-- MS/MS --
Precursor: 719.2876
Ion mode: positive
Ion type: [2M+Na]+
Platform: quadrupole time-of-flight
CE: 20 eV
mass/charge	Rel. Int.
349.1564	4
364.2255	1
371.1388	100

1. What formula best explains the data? C18H21FN2O4
